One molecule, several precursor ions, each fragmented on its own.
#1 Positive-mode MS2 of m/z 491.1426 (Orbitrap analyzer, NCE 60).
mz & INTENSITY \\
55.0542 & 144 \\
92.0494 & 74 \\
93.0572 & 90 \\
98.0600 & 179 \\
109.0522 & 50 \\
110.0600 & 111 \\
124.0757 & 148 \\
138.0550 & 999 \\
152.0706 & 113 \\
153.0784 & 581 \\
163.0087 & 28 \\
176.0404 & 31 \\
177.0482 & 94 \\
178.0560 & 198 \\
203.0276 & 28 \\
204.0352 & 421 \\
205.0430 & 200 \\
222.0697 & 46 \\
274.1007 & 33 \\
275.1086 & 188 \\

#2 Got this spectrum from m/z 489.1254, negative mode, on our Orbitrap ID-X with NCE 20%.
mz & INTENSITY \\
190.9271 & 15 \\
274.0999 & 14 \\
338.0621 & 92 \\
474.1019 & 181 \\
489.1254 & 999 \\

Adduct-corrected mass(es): 490.1353 from 491.1426 as [M+H]+; 490.1327 from 489.1254 as [M-H]-.
Q: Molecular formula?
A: C22H26N4O5S2
Q: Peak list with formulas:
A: from the [M-H]- precursor, 474.1019 C21H22N4O5S2-
Q: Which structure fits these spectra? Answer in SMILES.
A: C1CCN(C(=O)c2sc(-c3cc(S(=O)(=O)Nc4ccc(OC)cc4OC)cn3C)nc2C)C1
